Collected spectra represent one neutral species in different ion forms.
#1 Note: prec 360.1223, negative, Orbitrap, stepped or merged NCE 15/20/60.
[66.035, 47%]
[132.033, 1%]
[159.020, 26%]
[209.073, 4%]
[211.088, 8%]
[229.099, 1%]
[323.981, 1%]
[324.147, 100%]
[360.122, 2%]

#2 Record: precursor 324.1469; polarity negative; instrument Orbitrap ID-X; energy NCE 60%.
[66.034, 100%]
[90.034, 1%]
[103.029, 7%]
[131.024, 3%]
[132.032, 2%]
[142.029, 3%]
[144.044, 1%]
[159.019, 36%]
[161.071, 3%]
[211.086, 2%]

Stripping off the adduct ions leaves 325.1529 from 360.1223 as [M+Cl]-, 325.1542 from 324.1469 as [M-H]-.
Formula: C17H19N5O2
Smiles: CC(C)n1nnc2ccc(NC(=O)CCn3cccc3)cc2c1=O
